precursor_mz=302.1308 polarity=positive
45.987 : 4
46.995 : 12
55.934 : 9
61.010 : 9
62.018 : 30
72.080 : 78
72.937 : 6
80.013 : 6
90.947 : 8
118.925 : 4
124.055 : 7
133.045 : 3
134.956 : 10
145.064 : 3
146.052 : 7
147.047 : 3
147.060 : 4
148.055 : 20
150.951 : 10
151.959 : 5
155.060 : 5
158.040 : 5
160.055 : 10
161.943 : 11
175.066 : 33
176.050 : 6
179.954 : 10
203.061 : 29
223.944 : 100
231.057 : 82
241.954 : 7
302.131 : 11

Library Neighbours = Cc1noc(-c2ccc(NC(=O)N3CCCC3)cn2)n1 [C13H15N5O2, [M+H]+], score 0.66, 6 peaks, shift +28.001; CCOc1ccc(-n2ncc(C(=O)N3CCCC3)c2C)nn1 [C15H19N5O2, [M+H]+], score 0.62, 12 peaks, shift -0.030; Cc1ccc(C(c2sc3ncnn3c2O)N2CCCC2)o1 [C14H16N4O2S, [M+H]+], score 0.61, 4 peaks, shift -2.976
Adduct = [M+H]+
Neutral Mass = 301.1227
Formula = C16H16FN3O2
Smiles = Fc1ccccc1-c1ccc(=O)n(CC(=O)N2CCCC2)n1
Instrument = Orbitrap ID-X
Collision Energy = NCE 15/20/60 merged
